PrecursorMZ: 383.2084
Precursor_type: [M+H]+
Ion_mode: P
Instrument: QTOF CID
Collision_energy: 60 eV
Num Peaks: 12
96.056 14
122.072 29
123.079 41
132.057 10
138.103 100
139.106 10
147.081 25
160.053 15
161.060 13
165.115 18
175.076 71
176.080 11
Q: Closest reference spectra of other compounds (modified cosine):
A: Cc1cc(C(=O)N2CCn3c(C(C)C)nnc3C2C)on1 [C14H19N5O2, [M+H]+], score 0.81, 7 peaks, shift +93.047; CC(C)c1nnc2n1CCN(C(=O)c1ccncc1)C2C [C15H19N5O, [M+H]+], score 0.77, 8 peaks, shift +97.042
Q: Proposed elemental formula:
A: C21H26N4O3
Q: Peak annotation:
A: 175.076 C11H11O2+, 165.115 C8H13N4+, 161.060 C10H9O2+, 160.053 C8H6N3O+, 147.081 C10H11O+, 138.103 C7H12N3+, 122.072 C6H8N3+, 96.056 C4H6N3+
Q: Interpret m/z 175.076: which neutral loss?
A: C10H16N4O
Q: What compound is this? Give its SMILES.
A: COc1ccc2c(CC(=O)N3CCn4c(C(C)C)nnc4C3C)coc2c1C
